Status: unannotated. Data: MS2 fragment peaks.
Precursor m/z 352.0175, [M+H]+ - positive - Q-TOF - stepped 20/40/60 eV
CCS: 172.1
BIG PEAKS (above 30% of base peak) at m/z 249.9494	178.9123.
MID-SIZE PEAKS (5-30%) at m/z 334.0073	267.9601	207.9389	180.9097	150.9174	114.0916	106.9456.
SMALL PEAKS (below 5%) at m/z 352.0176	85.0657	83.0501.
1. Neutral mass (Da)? 351.0099
2. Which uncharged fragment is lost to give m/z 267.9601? C5H8O
3. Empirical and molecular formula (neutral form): C13H15Cl2NO4S
4. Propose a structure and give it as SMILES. O=C(O)CCN(C(=O)c1cc(Cl)sc1Cl)C1CCOCC1
